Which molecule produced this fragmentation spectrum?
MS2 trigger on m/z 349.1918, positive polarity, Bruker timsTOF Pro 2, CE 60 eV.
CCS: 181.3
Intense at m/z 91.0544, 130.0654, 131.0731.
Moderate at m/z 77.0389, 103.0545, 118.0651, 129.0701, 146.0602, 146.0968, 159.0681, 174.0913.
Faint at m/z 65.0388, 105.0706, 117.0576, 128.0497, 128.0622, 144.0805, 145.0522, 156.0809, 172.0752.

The [M+H]+ assignment implies a neutral mass of 349.1918 - 1.0073 = 348.1845 Da.
How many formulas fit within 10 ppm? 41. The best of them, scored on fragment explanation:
C19H25FN2O3 -1.1 ppm, 100%
C22H24N2O2 +2.1 ppm, 99%
C17H25ClN6 +4.6 ppm, 99%
C15H21FN8O +6.6 ppm, 100%
C19H28N2O2S -7.5 ppm, 99%
C22H24N2O2 or C19H25FN2O3? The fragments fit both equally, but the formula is C22H24N2O2 (+2.1 ppm, RDBE 12).
Proposed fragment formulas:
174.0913 C11H12NO+, loss of C11H13NO
159.0681 C10H9NO+, loss of C12H16NO
146.0968 C10H12N+, loss of C12H13NO2
146.0602 C9H8NO+, loss of C13H17NO
131.0731 C9H9N+, loss of C13H16NO2
130.0654 C9H8N+, loss of C13H17NO2; indolylmethyl (quinolinium)
118.0651 C8H8N+, loss of C14H17NO2
103.0545 C8H7+, loss of C14H18N2O2
91.0544 C7H7+, loss of C15H18N2O2; benzyl/tropylium
Explained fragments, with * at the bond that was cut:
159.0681 *c1c[nH]c2cccc(OCC)c12
146.0968 *N(Cc1ccccc1)C1CC1
131.0731 *Cc1c[nH]c2cccc(*)c12
130.0654 *Cc1c[nH]c2cccc(*)c12
The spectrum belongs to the C22H24N2O2 compound CCOc1cccc2[nH]cc(CC(=O)N(Cc3ccccc3)C3CC3)c12.
